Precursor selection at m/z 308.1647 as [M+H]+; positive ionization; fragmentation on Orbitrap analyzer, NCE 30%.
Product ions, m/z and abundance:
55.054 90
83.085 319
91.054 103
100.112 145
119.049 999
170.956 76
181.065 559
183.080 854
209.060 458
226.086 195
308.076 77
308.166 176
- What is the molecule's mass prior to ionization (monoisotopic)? 307.1572
- MolecularFormula: C20H21NO2
- What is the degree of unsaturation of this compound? 11
- Detected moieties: amide; benzene ring; furan
- Inferred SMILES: O=C(Cc1coc2ccc3ccccc3c12)NC1CCCCC1
